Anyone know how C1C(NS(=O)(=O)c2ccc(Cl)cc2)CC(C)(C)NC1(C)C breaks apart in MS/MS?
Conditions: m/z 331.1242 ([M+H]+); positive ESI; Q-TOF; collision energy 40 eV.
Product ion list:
# ProductMz	RelativeIntensity	Annotation
174.962	1.00	C6H4ClO2S+
111.000	1.00	C6H4Cl+
258.035	0.40	C11H13ClNO2S+
83.073	0.40	C5H9N+
123.117	0.26	C9H15+
81.070	0.25	C6H9+
